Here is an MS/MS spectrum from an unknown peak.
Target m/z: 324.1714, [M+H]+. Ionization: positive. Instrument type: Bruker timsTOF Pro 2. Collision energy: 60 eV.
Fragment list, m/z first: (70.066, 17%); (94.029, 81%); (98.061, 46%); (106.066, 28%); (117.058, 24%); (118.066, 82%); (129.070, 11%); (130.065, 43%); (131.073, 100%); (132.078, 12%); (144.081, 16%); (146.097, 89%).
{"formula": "C19H21N3O2", "smiles": "O=C1CCCN1CCC1CN(C(=O)c2ccc[nH]2)c2ccccc21", "name": "1-{2-[1-(1H-pyrrole-2-carbonyl)-2,3-dihydro-1H-indol-3-yl]ethyl}pyrrolidin-2-one"}
